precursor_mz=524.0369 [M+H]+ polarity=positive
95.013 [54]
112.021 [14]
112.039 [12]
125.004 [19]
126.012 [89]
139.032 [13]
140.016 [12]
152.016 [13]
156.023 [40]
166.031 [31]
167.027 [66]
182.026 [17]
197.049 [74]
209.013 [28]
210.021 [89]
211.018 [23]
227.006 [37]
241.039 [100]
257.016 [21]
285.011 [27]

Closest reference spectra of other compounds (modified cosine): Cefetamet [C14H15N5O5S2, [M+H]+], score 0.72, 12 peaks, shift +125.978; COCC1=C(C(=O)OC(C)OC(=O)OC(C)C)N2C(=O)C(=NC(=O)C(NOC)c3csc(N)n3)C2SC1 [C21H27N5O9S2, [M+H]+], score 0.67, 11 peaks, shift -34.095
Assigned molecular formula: C19H17N5O7S3
Best-matching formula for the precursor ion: C19H18N5O7S3+
RDBE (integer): 14
Compound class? Organoheterocyclic compounds > Lactams > Beta lactams
Predicted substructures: carboxylic acid; amide; lactam; thioether; furan; thiazole
Translate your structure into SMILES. CON=C(C(=O)NC1C(=O)N2C(C(=O)O)=C(CSC(=O)c3ccco3)CSC12)c1csc(N)n1
What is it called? Ceftiofur
MS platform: Orbitrap ID-X
Energy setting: 30% (normalized)
